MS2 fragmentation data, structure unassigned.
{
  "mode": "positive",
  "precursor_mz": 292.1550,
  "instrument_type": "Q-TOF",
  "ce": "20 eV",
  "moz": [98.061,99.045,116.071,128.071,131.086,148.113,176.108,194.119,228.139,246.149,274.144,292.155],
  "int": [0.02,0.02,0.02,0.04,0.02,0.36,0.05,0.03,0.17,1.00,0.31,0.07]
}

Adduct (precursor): [M+H]+. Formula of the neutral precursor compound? C16H21NO4. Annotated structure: CCC(CNC(=O)C1CC(O)C1)(C(=O)O)c1ccccc1.
